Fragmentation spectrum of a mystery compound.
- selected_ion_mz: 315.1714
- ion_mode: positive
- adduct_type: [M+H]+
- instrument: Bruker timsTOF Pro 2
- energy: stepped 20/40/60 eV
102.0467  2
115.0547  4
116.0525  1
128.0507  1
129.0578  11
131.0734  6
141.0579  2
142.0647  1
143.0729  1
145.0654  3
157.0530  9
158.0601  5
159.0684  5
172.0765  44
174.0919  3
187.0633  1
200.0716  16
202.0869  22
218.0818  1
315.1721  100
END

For [M+H]+ the neutral molecule weighs 315.1714 - 1.0073 = 314.1641.
Against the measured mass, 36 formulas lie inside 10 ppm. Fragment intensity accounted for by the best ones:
C10H24ClFN6O2 +2.5 ppm, 44%
C9H24FN6O3P +3.1 ppm, 70%
C18H22N2O3 +3.4 ppm, 93%
C9H27N6O2PS -4.0 ppm, 57%
C11H19FN8O2 +8.4 ppm, 65%
Record: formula C18H22N2O3; mass accuracy +3.4 ppm; RDBE 9; chosen by fragment support.
Sub-formulas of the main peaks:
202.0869 C12H12NO2+, loss of C6H11NO
200.0716 C12H10NO2+, loss of C6H13NO
172.0765 C11H10NO+, loss of C7H13NO2
159.0684 C10H9NO+, loss of C8H14NO2
157.0530 C10H7NO+, loss of C8H16NO2
131.0734 C9H9N+, loss of C9H14NO3
129.0578 C9H7N+, loss of C9H16NO3
Possible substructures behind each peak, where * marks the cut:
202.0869 *C(=O)c1cc2cc(OC)ccc2nc1C
200.0716 *C(=O)c1cc2cc(OC)ccc2nc1C
172.0765 *c1cc2cc(OC)ccc2nc1C
The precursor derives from N-(cyclopropylmethyl)-N-(2-hydroxyethyl)-6-methoxy-2-methylquinoline-3-carboxamide (C18H22N2O3), SMILES COc1ccc2nc(C)c(C(=O)N(CCO)CC3CC3)cc2c1.
